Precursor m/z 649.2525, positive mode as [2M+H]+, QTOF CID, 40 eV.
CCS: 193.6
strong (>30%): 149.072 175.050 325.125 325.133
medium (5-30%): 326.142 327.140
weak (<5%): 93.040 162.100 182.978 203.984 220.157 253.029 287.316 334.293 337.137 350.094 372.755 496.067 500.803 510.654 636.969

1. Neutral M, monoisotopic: 324.1222
2. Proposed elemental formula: C17H16N4O3
3. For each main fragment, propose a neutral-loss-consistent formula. 175.050 C9H7N2O2+, 149.072 C8H9N2O+
4. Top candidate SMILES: CC(=O)Nc1ccc(NC(=O)c2ccc3c(c2)[nH]c(=O)n3C)cc1
